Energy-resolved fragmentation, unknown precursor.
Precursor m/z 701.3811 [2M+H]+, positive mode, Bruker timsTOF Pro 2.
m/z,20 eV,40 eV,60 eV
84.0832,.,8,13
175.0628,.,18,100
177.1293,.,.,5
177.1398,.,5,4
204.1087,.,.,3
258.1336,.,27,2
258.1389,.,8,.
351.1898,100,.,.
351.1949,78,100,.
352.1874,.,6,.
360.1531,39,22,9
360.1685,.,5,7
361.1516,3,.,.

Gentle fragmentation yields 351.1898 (C19H23N6O+) as the main ion, while stronger fragmentation makes 175.0628 (C8H7N4O+) the main ion.
What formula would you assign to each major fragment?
351.1949 C19H23N6O+, 351.1898 C19H23N6O+, 258.1336 C13H16N5O+, 175.0628 C8H7N4O+
Molecular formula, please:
C19H22N6O
Putative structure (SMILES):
Cn1cc(-c2n[nH]cc2C(=O)N2CCCC(Nc3ccccc3)C2)cn1
